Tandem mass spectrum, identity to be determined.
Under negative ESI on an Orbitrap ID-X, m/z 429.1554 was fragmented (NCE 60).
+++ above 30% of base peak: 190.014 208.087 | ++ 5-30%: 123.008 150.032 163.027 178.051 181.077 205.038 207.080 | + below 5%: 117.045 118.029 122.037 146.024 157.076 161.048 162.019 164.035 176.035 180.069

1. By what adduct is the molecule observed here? [M-H]-
2. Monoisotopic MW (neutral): 430.1641
3. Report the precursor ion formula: C24H21N4O4-
4. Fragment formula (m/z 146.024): C8H4NO2-
5. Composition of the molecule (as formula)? C24H22N4O4
6. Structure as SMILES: COc1ccc(C(=O)NCC(=O)Nc2ccc(-n3cnc4ccccc43)cc2)cc1OC
